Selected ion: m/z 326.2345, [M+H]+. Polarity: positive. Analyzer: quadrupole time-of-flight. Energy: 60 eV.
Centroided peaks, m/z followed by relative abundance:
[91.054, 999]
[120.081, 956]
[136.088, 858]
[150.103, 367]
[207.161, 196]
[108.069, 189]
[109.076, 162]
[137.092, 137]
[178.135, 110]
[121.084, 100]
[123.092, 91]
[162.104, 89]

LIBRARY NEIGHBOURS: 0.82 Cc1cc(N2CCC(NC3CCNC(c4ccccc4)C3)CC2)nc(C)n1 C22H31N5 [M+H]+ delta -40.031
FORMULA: C19H27N5
FRAGMENTS: 136.088 C7H10N3+, 120.081 C8H10N+, 91.054 C7H7+
DIAGNOSTIC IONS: 91.054 = benzyl/tropylium
GROUPS: secondary amine; aniline nitrogen; benzene ring; piperidine; pyrimidine
SMILES: CNc1ccccc1CNC1CCN(c2cc(C)nc(C)n2)CC1
NAME: 1-(2,6-dimethylpyrimidin-4-yl)-N-{[2-(methylamino)phenyl]methyl}piperidin-4-amine
